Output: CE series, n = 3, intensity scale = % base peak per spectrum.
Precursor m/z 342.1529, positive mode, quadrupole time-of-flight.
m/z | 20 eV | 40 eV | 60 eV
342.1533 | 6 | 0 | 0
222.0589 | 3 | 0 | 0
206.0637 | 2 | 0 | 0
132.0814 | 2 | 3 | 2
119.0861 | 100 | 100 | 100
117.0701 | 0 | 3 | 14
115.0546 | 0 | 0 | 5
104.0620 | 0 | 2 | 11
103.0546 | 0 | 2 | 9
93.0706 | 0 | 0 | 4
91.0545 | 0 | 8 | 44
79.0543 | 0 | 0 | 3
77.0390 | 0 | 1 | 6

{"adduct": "[M+H]+", "formula": "C20H23NO2S", "smiles": "Cc1ccc(C)c(CS(=O)CC(=O)N2CCc3ccccc3C2)c1"}
